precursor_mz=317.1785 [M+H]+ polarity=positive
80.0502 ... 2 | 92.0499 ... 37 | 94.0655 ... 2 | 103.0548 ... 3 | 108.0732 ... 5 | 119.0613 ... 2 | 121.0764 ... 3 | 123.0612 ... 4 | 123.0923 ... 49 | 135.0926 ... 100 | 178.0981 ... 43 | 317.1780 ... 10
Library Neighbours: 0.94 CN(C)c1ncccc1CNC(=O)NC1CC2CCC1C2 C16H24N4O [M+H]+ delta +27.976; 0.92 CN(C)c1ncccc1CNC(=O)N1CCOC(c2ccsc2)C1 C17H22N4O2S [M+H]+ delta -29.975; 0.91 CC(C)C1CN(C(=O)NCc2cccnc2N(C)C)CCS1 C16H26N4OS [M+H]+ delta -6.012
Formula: C17H21FN4O
Fragments: 178.0981 C9H12N3O+, 123.0612 C8H8F+, 92.0499 C6H6N+
Smiles: CN(C)c1ncccc1CNC(=O)NC(C)c1ccc(F)cc1
Instrument: Bruker timsTOF Pro 2
Collision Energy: 20/40/60 eV combined
